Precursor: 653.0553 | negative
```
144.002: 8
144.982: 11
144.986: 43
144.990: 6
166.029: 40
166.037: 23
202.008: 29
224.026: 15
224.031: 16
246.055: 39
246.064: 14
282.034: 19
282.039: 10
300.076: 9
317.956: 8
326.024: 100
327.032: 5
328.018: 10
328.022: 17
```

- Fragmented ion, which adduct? [2M-H]-
- Empirical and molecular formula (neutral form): C14H11ClFNO5
- Hydrogen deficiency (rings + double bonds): 9
- Best-matching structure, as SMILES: O=C(COc1ccc(F)cc1Cl)NCc1ccc(C(=O)O)o1
- MS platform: Bruker timsTOF Pro 2
- CE: 40 eV
- Collision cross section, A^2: 240.4
